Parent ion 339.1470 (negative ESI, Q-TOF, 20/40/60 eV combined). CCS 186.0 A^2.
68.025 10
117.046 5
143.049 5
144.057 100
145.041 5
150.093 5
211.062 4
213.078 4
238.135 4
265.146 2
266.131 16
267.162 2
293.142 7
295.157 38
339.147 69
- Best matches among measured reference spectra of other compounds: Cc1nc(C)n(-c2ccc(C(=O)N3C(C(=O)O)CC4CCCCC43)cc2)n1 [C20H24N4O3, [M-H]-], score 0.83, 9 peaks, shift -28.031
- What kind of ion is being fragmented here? [M-H]-
- Formulas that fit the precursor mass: C15H29FO3S2 (+0.2 ppm), C18H20N4O3 (+2.2 ppm), C15H24N4O3S (-7.7 ppm); 48 CHNOPSFCl formulas within 10 ppm
- Identify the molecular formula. C18H20N4O3
- Formula, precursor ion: C18H19N4O3-
- Major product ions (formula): 295.157 C17H19N4O-, 293.142 C17H17N4O-, 266.131 C16H16N3O-, 144.057 C8H6N3-, 68.025 C2H2N3-
- Which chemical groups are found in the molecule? carboxylic acid, amide, benzene ring, pyrrolidine
- What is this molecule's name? 1-[4-(1H-1,2,4-triazol-1-yl)benzoyl]-octahydro-1H-indole-2-carboxylic acid
- SMILES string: C1C2CCCCC2N(C(=O)c2ccc(-n3cncn3)cc2)C1C(=O)O
